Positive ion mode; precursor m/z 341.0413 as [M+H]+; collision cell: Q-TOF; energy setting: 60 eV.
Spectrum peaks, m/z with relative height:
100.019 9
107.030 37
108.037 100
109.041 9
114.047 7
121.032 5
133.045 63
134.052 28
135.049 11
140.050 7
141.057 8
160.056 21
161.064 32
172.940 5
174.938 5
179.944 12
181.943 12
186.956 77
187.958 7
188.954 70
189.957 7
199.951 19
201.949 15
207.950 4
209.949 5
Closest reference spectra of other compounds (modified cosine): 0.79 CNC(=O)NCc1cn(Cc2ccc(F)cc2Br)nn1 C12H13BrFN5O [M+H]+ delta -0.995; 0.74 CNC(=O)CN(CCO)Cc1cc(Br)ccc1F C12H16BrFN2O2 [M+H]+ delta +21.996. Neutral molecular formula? C13H14BrFN4O. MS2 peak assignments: 186.956 C7H5BrF+; 108.037 C7H5F+; 107.030 C7H4F+. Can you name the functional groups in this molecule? amide; benzene ring; aryl fluoride; aryl bromide. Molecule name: N-({1-[(5-bromo-2-fluorophenyl)methyl]-1H-1,2,3-triazol-4-yl}methyl)-N-methylacetamide. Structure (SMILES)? CC(=O)N(C)Cc1cn(Cc2cc(Br)ccc2F)nn1.
